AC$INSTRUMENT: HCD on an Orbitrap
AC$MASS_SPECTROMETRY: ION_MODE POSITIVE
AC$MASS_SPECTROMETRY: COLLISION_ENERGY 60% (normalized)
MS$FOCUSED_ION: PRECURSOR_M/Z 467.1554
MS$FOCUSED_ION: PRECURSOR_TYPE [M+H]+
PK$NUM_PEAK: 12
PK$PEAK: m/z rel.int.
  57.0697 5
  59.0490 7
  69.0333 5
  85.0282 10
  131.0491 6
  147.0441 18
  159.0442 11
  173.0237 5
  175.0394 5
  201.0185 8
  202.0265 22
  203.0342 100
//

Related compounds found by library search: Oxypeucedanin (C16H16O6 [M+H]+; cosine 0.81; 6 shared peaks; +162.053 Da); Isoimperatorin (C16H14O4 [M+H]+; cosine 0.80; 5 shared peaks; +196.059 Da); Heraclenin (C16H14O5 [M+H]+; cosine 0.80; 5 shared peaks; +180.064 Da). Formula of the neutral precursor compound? C22H26O11. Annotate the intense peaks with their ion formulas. 203.0342 C11H7O4+, 202.0265 C11H6O4+, 201.0185 C11H5O4+, 159.0442 C10H7O2+, 85.0282 C4H5O2+. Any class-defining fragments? 57.0697 = butyl cation. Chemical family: Phenylpropanoids and polyketides > Coumarins and derivatives > Furanocoumarins. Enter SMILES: C(C)(C)(OC1OC(CO)C(O)C(O)C1O)C(O)COc1c2ccoc2cc2oc(=O)ccc12.
